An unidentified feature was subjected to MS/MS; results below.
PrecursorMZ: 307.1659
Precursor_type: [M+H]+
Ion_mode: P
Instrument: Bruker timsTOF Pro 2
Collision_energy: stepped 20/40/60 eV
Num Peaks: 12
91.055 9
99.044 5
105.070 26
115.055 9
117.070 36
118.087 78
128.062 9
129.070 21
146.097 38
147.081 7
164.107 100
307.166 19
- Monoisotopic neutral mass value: 306.1580
- State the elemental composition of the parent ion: C16H23N2O4+
- Which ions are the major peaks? 164.107 C10H14NO+; 146.097 C10H12N+; 118.087 C5H12NO2+
- What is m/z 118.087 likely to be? C5H12NO2+
- Neutral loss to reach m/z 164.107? C6H9NO3
- Any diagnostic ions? 91.055 = benzyl/tropylium
- What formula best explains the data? C16H22N2O4
- Index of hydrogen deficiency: 7
- Which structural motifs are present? urea, benzene ring
- Structure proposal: O=C(NCC1COCCO1)NCC1Cc2ccccc2CO1
